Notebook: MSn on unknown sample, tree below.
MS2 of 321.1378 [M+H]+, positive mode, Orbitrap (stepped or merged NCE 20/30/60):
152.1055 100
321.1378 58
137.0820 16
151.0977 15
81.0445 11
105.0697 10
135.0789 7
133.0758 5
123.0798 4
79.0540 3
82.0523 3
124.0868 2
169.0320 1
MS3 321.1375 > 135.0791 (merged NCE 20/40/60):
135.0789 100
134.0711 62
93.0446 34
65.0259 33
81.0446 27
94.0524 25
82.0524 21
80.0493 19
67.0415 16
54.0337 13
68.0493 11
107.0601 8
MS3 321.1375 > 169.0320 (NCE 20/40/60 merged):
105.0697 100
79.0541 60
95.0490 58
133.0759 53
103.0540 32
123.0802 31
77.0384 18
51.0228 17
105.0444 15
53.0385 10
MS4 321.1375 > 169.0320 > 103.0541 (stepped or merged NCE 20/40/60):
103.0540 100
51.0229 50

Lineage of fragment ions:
C15H21N4O2S+ -(C8H12NO2S)-> C7H9N3+
C15H21N4O2S+ -(C7H12N4)-> C8H9O2S+ -(H2O2S)-> C8H7+
Provide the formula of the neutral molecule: C15H20N4O2S
Suggested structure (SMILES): Cc1ccc(S(=O)(=O)NCc2ccnc(N(C)C)n2)cc1C
